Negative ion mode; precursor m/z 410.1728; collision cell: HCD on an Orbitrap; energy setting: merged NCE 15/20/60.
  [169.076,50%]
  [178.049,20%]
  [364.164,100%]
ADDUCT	[M+HCOO]-
NEUTRAL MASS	365.1739
FORMULA	C21H23N3O3
GROUPS	ester; methoxy; secondary amine; benzene ring; imidazole
SMILES	c1(C(C)NCc2ccc(OC)c(C(=O)OC)c2)ncc(-c2ccccc2)[nH]1
